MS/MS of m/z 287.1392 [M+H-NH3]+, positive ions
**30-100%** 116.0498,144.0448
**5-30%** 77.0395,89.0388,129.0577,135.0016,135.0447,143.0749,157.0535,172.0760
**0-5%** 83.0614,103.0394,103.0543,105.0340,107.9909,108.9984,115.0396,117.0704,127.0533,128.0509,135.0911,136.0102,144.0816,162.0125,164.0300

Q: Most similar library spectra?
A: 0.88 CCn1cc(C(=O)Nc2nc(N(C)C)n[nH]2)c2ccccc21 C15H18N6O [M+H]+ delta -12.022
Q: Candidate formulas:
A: C16H21N3O3 (+0.6 ppm), C15H26ClNO3 (-5.4 ppm), C14H18FN7 (-7.6 ppm), C14H20F3N3O (+8.7 ppm); 20 CHNOPSFCl formulas within 10 ppm
Q: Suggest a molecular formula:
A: C16H21N3O3
Q: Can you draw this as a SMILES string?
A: CCn1cc(C(=O)N(CCOC)CC(N)=O)c2ccccc21
Q: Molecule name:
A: 2-[1-(1-ethyl-1H-indol-3-yl)-N-(2-methoxyethyl)formamido]acetamide
Q: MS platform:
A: Bruker timsTOF Pro 2
Q: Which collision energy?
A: 60 eV
Q: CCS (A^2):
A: 165.9
